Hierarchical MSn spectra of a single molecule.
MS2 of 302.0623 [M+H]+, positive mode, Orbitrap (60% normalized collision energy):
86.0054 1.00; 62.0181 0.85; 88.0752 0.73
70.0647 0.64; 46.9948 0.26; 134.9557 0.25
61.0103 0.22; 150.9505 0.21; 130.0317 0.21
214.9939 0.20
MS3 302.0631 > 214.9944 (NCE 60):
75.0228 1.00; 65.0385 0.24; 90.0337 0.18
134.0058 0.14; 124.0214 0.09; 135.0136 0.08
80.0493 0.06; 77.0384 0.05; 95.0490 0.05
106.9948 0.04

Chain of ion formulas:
C11H16N3O3S2+ -(C4H9NO)-> C7H7N2O2S2+
{"formula": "C11H15N3O3S2", "smiles": "NS(=O)(=O)c1ccc(NC(=S)N2CCOCC2)cc1", "name": "N-(4-sulfamoylphenyl)morpholine-4-carbothioamide"}
